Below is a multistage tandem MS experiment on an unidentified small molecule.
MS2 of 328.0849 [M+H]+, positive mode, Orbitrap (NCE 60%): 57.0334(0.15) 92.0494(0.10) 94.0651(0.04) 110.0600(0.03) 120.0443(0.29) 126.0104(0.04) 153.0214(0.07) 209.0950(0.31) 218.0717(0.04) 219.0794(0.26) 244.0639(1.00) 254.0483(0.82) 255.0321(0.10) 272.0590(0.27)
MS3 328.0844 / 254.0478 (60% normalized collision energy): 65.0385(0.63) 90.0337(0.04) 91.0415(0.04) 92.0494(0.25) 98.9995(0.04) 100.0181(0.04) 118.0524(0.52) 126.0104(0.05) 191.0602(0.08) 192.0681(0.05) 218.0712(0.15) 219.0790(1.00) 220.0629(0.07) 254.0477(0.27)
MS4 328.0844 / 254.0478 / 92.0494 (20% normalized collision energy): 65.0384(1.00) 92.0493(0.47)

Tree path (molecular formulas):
C17H15ClN3O2+, minus C3H6O2 gives C14H9ClN3+, minus C8H3ClN2 gives C6H6N+
Which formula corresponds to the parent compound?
C17H14ClN3O2
SMILES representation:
CCC(=O)Nc1ccccc1-c1nc2cc(Cl)ccc2[nH]c1=O
